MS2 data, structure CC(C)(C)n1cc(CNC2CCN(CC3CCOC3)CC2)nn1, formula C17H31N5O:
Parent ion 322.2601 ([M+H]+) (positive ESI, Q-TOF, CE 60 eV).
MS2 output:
70.066	7	C4H8N+
83.050	5	C5H7O+
83.073	3	C5H9N+
94.065	5	C6H8N+
96.081	11	C6H10N+
98.097	100	C6H12N+
